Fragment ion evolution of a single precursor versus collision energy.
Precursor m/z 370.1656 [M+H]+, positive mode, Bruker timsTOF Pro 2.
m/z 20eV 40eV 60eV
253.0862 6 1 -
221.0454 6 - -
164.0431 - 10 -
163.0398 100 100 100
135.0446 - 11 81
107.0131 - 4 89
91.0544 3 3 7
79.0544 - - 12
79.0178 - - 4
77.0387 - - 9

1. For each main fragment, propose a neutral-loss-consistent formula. 163.0398 C9H7O3+, 135.0446 C8H7O2+, 107.0131 C6H3O2+, 79.0544 C6H7+
2. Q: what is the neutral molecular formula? C21H23NO5
3. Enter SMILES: CC(C)N(Cc1ccccc1)C(=O)COC(=O)c1ccc2c(c1)OCCO2
